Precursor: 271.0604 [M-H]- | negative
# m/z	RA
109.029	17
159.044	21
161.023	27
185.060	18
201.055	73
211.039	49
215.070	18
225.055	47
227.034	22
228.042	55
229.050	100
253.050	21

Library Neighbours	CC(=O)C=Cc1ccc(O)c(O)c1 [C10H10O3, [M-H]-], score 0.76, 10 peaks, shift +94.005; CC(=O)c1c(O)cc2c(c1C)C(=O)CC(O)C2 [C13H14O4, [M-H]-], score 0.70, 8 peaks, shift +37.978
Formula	C15H12O5
Fragments	229.050 C13H9O4-, 228.042 C13H8O4-, 201.055 C12H9O3-
Class	Organooxygen compounds
Name	Protosappanin A
Smiles	O=C1COc2cc(O)ccc2-c2cc(O)c(O)cc2C1
Main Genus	Biancaea
Instrument	Orbitrap ID-X
Collision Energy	NCE 45
